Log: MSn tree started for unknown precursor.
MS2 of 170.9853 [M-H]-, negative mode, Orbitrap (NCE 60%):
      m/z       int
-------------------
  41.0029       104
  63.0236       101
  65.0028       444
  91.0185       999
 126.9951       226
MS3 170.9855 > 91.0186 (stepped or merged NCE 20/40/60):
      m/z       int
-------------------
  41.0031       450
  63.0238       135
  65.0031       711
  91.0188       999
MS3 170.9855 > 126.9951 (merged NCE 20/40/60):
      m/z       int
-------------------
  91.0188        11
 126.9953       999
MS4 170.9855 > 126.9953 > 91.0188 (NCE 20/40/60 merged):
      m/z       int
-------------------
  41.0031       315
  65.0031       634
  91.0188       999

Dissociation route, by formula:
C7H4ClO3- -(CHClO2)-> C6H3O-
C7H4ClO3- -(CO2)-> C6H4ClO- -(ClH)-> C6H3O-
FORMULA: C7H5ClO3
CLASS: Benzoic acids and derivatives
SMILES: O=C(O)c1ccc(Cl)cc1O
NAME: 4-Chlorosalicylic acid
